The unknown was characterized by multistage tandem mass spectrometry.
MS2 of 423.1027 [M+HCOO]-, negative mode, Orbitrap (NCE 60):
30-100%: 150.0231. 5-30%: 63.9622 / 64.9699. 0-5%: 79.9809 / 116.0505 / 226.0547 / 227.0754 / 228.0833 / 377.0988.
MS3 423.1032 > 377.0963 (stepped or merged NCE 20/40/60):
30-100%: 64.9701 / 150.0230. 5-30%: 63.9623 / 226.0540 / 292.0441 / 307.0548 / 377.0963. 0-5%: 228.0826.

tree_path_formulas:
C19H20FN2O6S- -(CH2O2)-> C18H18FN2O4S-
{"formula": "C18H19FN2O4S", "smiles": "Cc1cc(NC(=O)c2cccc(S(=O)(=O)NC3CCOC3)c2)ccc1F"}
